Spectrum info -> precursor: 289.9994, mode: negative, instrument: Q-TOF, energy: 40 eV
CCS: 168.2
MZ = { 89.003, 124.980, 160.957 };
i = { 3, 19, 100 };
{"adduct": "[M-H]-", "formula": "C11H11Cl2NO4", "fragments": "160.957 C6H3Cl2O-; 124.980 C6H2ClO-; 89.003 C6HO-", "smiles": "CC(NC(=O)COc1cc(Cl)cc(Cl)c1)C(=O)O", "name": "(2R)-2-[2-(3,5-dichlorophenoxy)acetamido]propanoic acid"}
